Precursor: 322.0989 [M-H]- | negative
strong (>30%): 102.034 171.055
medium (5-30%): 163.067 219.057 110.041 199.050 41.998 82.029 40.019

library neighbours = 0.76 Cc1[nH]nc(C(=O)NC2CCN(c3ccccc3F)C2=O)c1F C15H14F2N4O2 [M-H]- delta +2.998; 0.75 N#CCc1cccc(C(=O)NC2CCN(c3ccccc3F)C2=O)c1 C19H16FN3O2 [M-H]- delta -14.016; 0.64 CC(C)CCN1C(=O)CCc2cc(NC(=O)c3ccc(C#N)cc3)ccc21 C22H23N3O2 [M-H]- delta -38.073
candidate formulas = C15H18ClF4N (-0.7 ppm), C11H22N3O4PS (-2.1 ppm), C18H14FN3O2 (-2.6 ppm), C20H18ClNO (-4.7 ppm); 28 CHNOPSFCl formulas within 5 ppm
formula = C18H14FN3O2
smiles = N#Cc1ccc(C(=O)NC2CCN(c3ccc(F)cc3)C2=O)cc1
instrument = Orbitrap ID-X
collision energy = 45% (normalized)
